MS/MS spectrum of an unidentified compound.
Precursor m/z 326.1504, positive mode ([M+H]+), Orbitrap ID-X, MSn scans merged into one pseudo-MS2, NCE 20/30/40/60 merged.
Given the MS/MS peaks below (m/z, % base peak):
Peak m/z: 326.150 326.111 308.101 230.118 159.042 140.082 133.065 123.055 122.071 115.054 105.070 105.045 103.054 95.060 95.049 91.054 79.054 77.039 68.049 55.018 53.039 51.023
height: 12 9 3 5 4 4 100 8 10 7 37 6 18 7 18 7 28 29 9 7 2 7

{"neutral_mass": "325.1426", "precursor_ion": "C18H20N3O3+", "fragments": "133.065 C9H9O+, 122.071 C6H8N3+, 105.070 C8H9+, 103.054 C8H7+, 95.049 C6H7O+, 79.054 C6H7+, 77.039 C6H5+, 68.049 C4H6N+", "diagnostic_ions": "77.039 = phenyl", "formula": "C18H19N3O3", "rdbe": "11", "groups": "amide; benzene ring; pyrrolidine", "smiles": "n1ccncc1OC1CCN(C(=O)C2OCCc3ccccc32)C1"}
